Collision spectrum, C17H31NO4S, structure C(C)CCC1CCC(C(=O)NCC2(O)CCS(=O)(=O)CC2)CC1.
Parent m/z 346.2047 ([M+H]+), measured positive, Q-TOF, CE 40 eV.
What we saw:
s [>30%]: 83.0868 / 97.1022 / 162.0589. m [5-30%]: 81.0707. w [<5%]: 79.0554 / 145.0323 / 180.0692.
CCS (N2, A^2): 192.9
